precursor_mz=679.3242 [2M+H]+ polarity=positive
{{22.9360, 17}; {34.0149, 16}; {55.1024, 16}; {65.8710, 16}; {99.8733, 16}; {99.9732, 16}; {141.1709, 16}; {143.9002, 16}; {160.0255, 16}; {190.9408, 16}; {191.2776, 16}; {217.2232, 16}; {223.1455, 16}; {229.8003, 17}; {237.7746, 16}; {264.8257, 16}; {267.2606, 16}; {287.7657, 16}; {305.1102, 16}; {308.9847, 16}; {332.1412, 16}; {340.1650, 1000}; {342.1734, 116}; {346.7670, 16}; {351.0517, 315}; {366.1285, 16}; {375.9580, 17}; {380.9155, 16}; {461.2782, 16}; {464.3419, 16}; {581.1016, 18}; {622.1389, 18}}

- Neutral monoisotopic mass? 339.1583
- Chemical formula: C19H21N3O3
- Groups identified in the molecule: amide, methoxy, benzene ring, imidazole
- What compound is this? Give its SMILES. COc1ccc(CCC(C)NC(=O)c2ccc3[nH]c(=O)[nH]c3c2)cc1
- MS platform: Bruker timsTOF Pro 2
- CE: 20/40/60 eV combined
- CCS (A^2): 225.4
